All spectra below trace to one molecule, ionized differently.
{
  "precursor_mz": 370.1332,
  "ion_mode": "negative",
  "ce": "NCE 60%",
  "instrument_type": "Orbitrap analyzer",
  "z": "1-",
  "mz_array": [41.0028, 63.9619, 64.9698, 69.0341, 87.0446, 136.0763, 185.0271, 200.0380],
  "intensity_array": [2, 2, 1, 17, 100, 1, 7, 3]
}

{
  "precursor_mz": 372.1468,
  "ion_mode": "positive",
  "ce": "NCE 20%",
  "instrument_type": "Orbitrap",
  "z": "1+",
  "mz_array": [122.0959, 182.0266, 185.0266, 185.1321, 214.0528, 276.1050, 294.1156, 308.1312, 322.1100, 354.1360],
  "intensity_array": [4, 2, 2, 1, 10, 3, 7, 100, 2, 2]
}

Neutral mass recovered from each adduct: 371.1405 from 370.1332 as [M-H]-; 371.1395 from 372.1468 as [M+H]+.
formula: C17H25NO6S
fragments: from the [M+H]+ precursor, 308.1312 C16H22NO3S+, 294.1156 C15H20NO3S+, 214.0528 C9H12NO3S+, 122.0959 C8H12N+
smiles: COCc1cccc(S(=O)(=O)N2CCC(O)(C(C)(C)C(=O)O)CC2)c1
name: 2-{4-hydroxy-1-[3-(methoxymethyl)benzenesulfonyl]piperidin-4-yl}-2-methylpropanoic acid
